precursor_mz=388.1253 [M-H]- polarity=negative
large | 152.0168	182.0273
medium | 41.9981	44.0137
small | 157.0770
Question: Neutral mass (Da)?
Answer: 389.1322
Question: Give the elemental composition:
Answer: C18H20FN5O2S
Question: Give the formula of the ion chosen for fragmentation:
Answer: C18H19FN5O2S-
Question: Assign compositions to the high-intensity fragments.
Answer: 182.0273 C8H8NO2S-, 152.0168 C7H6NOS-, 41.9981 CNO-
Question: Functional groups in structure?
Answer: alcohol, urea, benzene ring, thiophene, aryl fluoride
Question: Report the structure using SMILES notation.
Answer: Cc1c(NC(=O)NC(CCO)c2cccs2)nnn1Cc1ccccc1F
Question: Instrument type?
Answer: Orbitrap ID-X
Question: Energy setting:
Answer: 20% (normalized)
